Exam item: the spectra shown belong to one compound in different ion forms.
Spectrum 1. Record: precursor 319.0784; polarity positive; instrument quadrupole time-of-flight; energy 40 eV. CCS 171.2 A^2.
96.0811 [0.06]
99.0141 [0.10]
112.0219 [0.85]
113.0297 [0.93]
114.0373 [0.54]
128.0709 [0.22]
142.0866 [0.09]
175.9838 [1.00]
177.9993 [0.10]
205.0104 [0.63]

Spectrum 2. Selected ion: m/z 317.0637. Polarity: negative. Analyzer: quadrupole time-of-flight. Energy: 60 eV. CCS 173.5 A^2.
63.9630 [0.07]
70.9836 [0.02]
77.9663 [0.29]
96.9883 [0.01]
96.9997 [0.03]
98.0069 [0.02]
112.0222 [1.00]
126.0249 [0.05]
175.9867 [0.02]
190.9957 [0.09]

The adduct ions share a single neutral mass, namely 318.0711 from 319.0784 as [M+H]+; 318.0710 from 317.0637 as [M-H]-.
Molecular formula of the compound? C12H18N2O4S2. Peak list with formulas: from the [M+H]+ precursor, 205.0104 C6H9N2O2S2+; 175.9838 C5H6NO2S2+; 114.0373 C5H8NS+; 113.0297 C5H7NS+; 112.0219 C5H6NS+. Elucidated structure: CCc1ncc(S(=O)(=O)N2CC(C(=O)O)CCC2C)s1.
